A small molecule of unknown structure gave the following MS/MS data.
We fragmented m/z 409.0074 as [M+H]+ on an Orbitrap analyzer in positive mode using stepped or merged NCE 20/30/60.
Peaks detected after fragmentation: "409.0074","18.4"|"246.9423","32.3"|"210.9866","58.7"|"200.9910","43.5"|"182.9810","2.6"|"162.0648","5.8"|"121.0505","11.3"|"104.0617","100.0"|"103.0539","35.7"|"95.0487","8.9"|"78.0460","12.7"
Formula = C14H13BrN6O2S
Smiles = CCc1cc(S(=O)(=O)Nc2ncnn2-c2ncccn2)ccc1Br
